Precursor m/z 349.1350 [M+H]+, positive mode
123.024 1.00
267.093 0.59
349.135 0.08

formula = C21H17FN2O2
smiles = Cc1ccc(C2CC(c3ccccc3)=NN2C(=O)c2ccc(F)cc2)o1
name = 1-(4-fluorobenzoyl)-5-(5-methyl-2-furyl)-3-phenyl-4,5-dihydro-1H-pyrazole
instrument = Orbitrap ID-X
collision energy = 15% (normalized)
